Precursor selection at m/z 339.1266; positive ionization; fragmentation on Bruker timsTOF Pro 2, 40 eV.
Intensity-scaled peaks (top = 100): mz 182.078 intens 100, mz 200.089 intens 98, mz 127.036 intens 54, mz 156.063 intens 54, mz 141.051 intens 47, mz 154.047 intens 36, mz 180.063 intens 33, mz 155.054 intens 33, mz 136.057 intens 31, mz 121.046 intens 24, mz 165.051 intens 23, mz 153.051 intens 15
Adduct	[M+H]+
Neutral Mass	338.1190
Fragments	200.089 C10H12F2NO+, 182.078 C10H10F2N+, 156.063 C8H8F2N+, 141.051 C8H7F2+, 127.036 C7H5F2+
Formula	C15H16F2N4O3
Smiles	Cc1nonc1CNC(=O)N1CCOC(c2ccc(F)cc2F)C1
Name	2-(2,4-difluorophenyl)-N-[(4-methyl-1,2,5-oxadiazol-3-yl)methyl]morpholine-4-carboxamide
